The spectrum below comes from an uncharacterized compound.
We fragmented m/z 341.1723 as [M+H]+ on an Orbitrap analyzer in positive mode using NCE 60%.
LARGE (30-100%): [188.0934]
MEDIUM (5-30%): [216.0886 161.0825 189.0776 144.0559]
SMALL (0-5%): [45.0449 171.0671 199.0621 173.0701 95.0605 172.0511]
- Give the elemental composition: C17H20N6O2
- Identity: Tomivosertib
- Candidate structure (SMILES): Cc1cc(Nc2cc(N)ncn2)c(=O)n2c1C(=O)NC21CCCCC1
